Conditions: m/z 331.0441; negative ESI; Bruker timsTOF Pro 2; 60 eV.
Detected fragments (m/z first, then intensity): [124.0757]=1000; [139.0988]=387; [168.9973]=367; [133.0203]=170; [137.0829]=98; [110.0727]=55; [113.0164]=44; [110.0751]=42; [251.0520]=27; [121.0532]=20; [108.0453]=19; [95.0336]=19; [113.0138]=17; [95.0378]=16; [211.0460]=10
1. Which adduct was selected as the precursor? [M-H]-
2. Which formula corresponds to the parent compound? C12H14ClFN4O2S
3. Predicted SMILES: CC(C)c1nc(NS(=O)(=O)c2cc(F)ccc2Cl)n(C)n1
